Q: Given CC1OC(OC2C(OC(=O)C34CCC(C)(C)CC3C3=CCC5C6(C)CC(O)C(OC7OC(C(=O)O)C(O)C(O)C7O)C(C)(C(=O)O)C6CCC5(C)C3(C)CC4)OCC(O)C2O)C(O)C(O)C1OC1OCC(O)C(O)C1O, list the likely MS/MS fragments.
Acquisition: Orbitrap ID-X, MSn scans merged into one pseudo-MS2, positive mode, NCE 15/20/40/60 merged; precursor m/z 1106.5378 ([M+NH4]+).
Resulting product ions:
strong (>30%): 85.0282 [C4H5O2+] 97.0283 [C5H5O2+] 111.0439 115.0388 [C5H7O3+] 225.0760 243.0865 [C11H15O6+] 279.1076 [C11H19O8+] 457.3315
